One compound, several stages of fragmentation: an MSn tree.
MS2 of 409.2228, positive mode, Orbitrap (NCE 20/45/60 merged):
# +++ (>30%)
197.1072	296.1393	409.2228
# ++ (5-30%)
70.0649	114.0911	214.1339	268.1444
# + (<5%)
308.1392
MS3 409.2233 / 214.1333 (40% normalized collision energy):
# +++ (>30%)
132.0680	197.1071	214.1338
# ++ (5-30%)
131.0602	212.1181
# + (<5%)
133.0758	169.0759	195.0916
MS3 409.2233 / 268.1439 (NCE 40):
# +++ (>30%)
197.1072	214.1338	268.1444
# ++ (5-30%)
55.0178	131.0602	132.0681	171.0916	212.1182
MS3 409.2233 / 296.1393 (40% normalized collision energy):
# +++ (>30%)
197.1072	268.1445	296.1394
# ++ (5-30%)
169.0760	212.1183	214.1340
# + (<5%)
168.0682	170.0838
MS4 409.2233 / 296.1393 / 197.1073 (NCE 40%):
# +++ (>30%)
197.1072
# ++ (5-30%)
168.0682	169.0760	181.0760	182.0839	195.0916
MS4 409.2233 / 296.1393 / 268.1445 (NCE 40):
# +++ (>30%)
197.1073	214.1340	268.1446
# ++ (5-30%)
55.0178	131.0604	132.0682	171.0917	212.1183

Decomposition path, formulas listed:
C23H29N4O3+, minus C10H13NO3 gives C13H16N3+
C23H29N4O3+, minus C7H11NO2 gives C16H18N3O+
C23H29N4O3+, minus C6H11NO gives C17H18N3O2+, minus C4H5NO2 gives C13H13N2+
C23H29N4O3+, minus C6H11NO gives C17H18N3O2+, minus CO gives C16H18N3O+
Adduct: [M+H]+
Formula: C23H28N4O3
Name: 4-[4-(1,8-naphthyridin-2-yl)piperidine-1-carbonyl]-1-(oxan-4-yl)pyrrolidin-2-one
Smiles: O=C(C1CC(=O)N(C2CCOCC2)C1)N1CCC(c2ccc3cccnc3n2)CC1
